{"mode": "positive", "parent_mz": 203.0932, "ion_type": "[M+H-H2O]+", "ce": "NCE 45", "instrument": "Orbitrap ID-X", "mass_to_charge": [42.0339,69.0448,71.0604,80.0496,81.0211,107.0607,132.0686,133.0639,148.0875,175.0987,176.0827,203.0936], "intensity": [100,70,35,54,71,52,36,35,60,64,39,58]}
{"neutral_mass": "220.0960", "precursor_ion": "C10H11N4O+", "fragments": "175.0987 C9H11N4+, 107.0607 C6H7N2+, 80.0496 C5H6N+, 69.0448 C3H5N2+", "neutral_losses": "CO (carbon monoxide) to 175.0987", "formula": "C10H12N4O2", "smiles": "Cc1cnn(-c2c(C(=O)O)c(C)nn2C)c1"}
